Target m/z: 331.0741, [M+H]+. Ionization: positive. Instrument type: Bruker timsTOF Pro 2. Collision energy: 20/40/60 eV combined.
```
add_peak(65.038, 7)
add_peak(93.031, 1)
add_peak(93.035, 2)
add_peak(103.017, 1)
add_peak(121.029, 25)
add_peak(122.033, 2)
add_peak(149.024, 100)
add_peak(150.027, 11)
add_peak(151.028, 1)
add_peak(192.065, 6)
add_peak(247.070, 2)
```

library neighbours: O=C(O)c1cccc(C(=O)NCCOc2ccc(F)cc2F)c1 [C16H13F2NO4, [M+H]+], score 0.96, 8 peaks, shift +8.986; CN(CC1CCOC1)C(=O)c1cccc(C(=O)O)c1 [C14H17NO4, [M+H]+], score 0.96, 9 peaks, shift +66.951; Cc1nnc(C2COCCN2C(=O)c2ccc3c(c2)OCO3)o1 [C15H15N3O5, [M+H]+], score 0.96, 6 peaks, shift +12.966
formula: C16H14N2O4S
precursor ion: C16H15N2O4S+
name: 4-[3-oxo-2-(thiophen-2-yl)piperazine-1-carbonyl]benzoic acid
smiles: O=C(O)c1ccc(C(=O)N2CCNC(=O)C2c2cccs2)cc1
